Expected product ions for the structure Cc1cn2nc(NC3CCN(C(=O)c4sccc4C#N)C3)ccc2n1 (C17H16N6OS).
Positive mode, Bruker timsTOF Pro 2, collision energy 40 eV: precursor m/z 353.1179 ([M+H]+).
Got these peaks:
81.0457 : 2 [C4H5N2+]; 122.0720 : 5; 132.0562 : 3 [C7H6N3+]; 133.0769 : 7; 134.0710 : 5 [C7H8N3+]; 135.9859 : 76 [C6H2NOS+]; 149.0829 : 100 [C7H9N4+]; 173.0833 : 6 [C9H9N4+]; 175.0989 : 2 [C9H11N4+]; 187.0982 : 4 [C10H11N4+]; 189.1103 : 3; 201.1142 : 8 [C11H13N4+]; 205.0437 : 10 [C10H9N2OS+]; 325.0873 : 3 [C15H13N6OS+]; 353.1184 : 49 [C17H17N6OS+]
